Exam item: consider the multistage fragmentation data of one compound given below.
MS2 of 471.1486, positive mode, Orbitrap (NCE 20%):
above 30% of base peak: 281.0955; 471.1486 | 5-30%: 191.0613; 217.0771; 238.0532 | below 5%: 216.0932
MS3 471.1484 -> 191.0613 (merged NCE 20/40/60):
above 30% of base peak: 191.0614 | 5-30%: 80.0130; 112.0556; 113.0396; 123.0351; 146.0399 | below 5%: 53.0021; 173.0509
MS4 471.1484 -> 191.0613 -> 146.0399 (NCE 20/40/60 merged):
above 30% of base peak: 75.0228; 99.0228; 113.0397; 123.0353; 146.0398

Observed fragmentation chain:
C23H24FN4O4S+ -(C13H16N2O3S)-> C10H8FN2O+ -(CH3NO)-> C9H5FN+
{"adduct": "[M+H]+", "formula": "C23H23FN4O4S", "smiles": "O=C(NCCn1nc(-c2ccc(F)cc2)ccc1=O)c1ccc(S(=O)(=O)N2CCCC2)cc1"}
